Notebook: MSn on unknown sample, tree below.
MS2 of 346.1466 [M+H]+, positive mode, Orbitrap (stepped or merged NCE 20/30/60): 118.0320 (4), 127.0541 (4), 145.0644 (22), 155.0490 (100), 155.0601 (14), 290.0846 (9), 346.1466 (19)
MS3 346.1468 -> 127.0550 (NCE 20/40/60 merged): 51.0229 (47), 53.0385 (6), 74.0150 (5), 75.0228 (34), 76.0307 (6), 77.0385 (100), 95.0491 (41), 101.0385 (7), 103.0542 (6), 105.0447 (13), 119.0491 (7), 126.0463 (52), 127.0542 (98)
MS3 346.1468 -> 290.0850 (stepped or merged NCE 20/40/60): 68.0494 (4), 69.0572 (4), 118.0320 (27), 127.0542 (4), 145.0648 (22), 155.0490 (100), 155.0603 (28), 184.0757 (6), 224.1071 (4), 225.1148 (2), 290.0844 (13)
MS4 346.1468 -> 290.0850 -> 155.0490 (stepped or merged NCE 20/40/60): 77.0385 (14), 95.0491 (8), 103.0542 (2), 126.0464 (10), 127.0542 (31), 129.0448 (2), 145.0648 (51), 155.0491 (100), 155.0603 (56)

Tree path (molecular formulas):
C19H24NO3S+ -(C9H17NO3S)-> C10H7+
C19H24NO3S+ -(C4H8)-> C15H16NO3S+ -(C4H9NO2S)-> C11H7O+
From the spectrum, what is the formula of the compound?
C19H23NO3S
SMILES:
CC(C)(C)S(=O)(=O)C1CCN(C(=O)c2ccc3ccccc3c2)C1
